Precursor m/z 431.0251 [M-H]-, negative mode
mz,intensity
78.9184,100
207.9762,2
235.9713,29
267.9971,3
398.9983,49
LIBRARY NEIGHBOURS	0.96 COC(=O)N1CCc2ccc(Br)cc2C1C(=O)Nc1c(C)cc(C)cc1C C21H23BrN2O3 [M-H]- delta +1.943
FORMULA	C19H17BrN2O5
SMILES	COC(=O)N1CCc2ccc(Br)cc2C1C(=O)Nc1ccc2c(c1)OCO2
INSTRUMENT	Orbitrap ID-X, MSn scans merged into one pseudo-MS2
COLLISION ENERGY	stepped or merged NCE 15/20/40/60
